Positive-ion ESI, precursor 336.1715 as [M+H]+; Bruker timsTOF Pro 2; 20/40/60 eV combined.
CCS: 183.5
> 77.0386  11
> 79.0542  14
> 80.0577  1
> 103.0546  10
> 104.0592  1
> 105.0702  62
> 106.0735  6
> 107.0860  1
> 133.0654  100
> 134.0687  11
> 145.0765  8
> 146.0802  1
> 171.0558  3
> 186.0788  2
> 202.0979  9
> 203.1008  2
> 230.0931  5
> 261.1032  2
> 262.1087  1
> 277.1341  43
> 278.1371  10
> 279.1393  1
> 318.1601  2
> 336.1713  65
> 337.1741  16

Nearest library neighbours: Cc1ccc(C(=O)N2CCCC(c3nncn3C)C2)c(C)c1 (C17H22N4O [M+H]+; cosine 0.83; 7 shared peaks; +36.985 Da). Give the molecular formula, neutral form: C20H21N3O2. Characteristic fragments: 77.0386 = phenyl. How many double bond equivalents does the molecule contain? 12. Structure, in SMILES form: c1c(C)ccc(C(=O)Nc2ccc3ccn(CC(=O)NC)c3c2)c1C.
